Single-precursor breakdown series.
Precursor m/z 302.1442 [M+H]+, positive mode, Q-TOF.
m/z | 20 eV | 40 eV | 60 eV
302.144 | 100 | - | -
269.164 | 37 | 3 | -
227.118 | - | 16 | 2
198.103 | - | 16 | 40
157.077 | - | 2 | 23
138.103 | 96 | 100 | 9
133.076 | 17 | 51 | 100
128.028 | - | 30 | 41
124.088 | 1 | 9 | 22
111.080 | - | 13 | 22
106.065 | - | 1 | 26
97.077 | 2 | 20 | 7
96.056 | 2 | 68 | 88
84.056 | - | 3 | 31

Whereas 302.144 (C15H20N5S+) is the most intense fragment under gentle conditions, 133.076 (C8H9N2+) prevails under harsh ones.
Fragments: 138.103 C7H12N3+, 133.076 C8H9N2+, 128.028 C4H6N3S+, 124.088 C6H10N3+, 111.080 C5H9N3+, 96.056 C4H6N3+, 84.056 C3H6N3+
Formula: C15H19N5S
Smiles: C(Sc1nc2cc(C)ccc2[nH]1)c1nnc(C)n1CCC
